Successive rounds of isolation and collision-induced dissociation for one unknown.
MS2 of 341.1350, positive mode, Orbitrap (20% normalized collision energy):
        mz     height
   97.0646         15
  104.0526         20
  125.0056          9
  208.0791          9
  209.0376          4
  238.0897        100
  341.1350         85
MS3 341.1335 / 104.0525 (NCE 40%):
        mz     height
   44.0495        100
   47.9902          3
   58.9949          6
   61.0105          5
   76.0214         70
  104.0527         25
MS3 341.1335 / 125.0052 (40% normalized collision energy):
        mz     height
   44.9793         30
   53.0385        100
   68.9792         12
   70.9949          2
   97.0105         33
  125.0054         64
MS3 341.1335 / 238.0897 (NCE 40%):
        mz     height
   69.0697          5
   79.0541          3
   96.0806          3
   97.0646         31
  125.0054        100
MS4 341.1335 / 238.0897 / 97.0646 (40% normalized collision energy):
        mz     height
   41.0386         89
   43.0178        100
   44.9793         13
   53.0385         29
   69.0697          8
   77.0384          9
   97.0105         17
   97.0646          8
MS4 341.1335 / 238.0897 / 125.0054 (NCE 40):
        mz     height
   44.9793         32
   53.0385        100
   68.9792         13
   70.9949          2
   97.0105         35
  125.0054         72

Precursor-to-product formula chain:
C16H25N2O2S2+, minus C12H15NO2S gives C4H10NS+
C16H25N2O2S2+, minus C10H20N2OS gives C6H5OS+
C16H25N2O2S2+, minus C4H9NS gives C12H16NO2S+, minus C6H7NOS gives C6H9O+
C16H25N2O2S2+, minus C4H9NS gives C12H16NO2S+, minus C6H11NO gives C6H5OS+
{"adduct": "[M+H]+", "formula": "C16H24N2O2S2", "smiles": "Cc1csc(C(=O)NCC2(N3CCSCC3)CCOCC2)c1"}
